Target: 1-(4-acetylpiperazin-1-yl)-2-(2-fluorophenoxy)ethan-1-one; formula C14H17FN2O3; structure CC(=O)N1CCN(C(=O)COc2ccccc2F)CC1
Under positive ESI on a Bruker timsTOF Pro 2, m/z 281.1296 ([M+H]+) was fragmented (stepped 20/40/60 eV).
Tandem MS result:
<pre>
68.0495=161
75.0225=23
77.0384=48
85.0521=60
85.0759=41
87.0916=60
95.0293=76
97.0450=78
99.0920=48
113.0720=28
125.0401=125
129.1025=24
141.1029=44
196.0776=95
239.1197=999
281.1298=211
</pre>
Ion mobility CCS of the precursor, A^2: 163.3
